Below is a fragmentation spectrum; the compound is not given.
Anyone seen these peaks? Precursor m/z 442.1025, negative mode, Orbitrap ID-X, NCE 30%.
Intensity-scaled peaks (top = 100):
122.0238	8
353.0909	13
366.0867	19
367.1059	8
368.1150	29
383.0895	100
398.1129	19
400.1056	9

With [M-H]- as the ion type, we get M = 442.1025 + 1.0073 = 443.1098.
Filtering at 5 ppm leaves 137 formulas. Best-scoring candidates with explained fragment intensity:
C24H20ClF2NO3 -0.5 ppm, 95%
C13H19F2N5O10 -0.5 ppm, 95%
C17H14FN9O5 -0.9 ppm, 95%
C19H17F4N3O5 -1.5 ppm, 95%
C24H17N3O6 -4.4 ppm, 100%
Consensus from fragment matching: C24H17N3O6 (-4.4 ppm error, RDBE 18).
So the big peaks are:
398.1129 C23H16N3O4-, loss of carbon dioxide (CO2)
368.1150 C23H16N2O3-, loss of CNO3
367.1059 C23H15N2O3-, loss of CHNO3
366.0867 C22H12N3O3-, loss of C2H4O3
353.0909 C22H13N2O3-, loss of C2H3NO3
122.0238 C6H4NO2-, loss of C18H12N2O4
Which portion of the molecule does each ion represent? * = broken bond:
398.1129 *c1ccc(-n2c(C=Cc3cccc([N+](=O)[O-])c3)nc3ccc(OC)cc3c2=O)cc1
368.1150 *c1cccc(C=Cc2nc3ccc(*)cc3c(=O)n2-c2ccc(C(=O)O)cc2)c1
367.1059 *c1cccc(C=Cc2nc3ccc(*)cc3c(=O)n2-c2ccc(C(=O)O)cc2)c1
366.0867 *c1ccc(-n2c(C=Cc3cccc([N+](=O)[O-])c3)nc3ccc(*)cc3c2=O)cc1
Thus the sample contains QNZ46 (C24H17N3O6), drawn as COc1ccc2nc(C=Cc3cccc([N+](=O)[O-])c3)n(-c3ccc(C(=O)O)cc3)c(=O)c2c1.
